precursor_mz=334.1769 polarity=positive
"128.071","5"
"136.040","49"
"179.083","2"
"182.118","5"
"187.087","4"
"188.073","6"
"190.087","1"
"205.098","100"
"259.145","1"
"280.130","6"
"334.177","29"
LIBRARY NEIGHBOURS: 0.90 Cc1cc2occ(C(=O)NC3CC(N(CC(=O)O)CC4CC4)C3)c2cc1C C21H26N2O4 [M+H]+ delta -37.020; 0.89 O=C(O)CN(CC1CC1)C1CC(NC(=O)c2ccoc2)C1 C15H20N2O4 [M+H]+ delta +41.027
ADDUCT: [M+H]+
NEUTRAL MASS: 333.1689
CANDIDATE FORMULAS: C17H23N3O4 (+2.3 ppm), C11H24N7O3P (+5.4 ppm), C14H27N3O4S (-7.8 ppm); 32 CHNOPSFCl formulas within 10 ppm
FORMULA: C17H23N3O4
PRECURSOR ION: C17H24N3O4+
SMILES: Cc1ccc(C(=O)NC2CC(N(CC(=O)O)CC3CC3)C2)c(=O)[nH]1
INSTRUMENT: Bruker timsTOF Pro 2
COLLISION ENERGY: 20 eV
CCS: 186.3
